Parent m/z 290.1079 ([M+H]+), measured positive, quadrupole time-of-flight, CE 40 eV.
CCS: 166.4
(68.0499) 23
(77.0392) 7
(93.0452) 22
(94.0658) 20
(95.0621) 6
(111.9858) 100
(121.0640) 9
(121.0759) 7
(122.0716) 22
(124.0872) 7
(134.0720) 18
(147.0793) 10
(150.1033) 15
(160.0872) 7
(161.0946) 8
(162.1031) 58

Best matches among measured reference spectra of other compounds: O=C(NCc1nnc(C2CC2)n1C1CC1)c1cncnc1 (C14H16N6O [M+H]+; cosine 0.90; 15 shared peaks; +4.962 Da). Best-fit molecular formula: C13H15N5OS. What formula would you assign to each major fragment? 162.1031 C9H12N3+, 160.0872 C9H10N3+, 150.1033 C8H12N3+, 134.0720 C7H8N3+, 124.0872 C6H10N3+, 122.0716 C6H8N3+, 111.9858 C4H2NOS+, 93.0452 C5H5N2+. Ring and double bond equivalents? 9. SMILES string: O=C(NCc1nnc(C2CC2)n1C1CC1)c1cscn1. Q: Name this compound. N-[(4,5-dicyclopropyl-4H-1,2,4-triazol-3-yl)methyl]-1,3-thiazole-4-carboxamide.
